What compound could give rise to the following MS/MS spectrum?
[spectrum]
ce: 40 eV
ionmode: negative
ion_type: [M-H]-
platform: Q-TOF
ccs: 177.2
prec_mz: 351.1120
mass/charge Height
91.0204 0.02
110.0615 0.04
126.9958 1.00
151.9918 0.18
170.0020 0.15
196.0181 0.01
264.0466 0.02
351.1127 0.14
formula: C17H21ClN2O4
name: 3-chloro-2-[3-(morpholine-4-carbonyl)piperidine-1-carbonyl]phenol
smiles: C1COCCN1C(=O)C1CCCN(C(=O)c2c(O)cccc2Cl)C1
